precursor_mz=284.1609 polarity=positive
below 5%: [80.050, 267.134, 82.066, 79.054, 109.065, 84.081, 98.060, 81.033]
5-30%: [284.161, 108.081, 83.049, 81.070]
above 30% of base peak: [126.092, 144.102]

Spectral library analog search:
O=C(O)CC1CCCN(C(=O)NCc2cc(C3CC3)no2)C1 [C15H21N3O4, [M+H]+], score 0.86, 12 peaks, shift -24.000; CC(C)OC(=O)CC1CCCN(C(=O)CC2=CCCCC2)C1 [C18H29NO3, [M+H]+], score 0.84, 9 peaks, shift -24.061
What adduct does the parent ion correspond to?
[M+H]+
Formula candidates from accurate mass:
C13H21N3O4 (+1.5 ppm), C11H23F2N3OS (+2.2 ppm), C10H22FN3O5 (-2.6 ppm), C12H26ClNO4 (-5.0 ppm); 16 CHNOPSFCl formulas within 10 ppm
Best-fit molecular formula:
C13H21N3O4
What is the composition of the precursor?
C13H22N3O4+
Peak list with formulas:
144.102 C7H14NO2+; 126.092 C7H12NO+; 108.081 C7H10N+; 83.049 C5H7O+; 81.070 C6H9+
Which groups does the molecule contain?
carboxylic acid, amide, urea, piperidine
Structure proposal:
C1(NC(=O)N2CCCC(CC(=O)O)C2)CC(C(N)=O)C1
Which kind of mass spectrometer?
Bruker timsTOF Pro 2
Energy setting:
stepped 20/40/60 eV
CCS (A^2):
168.5
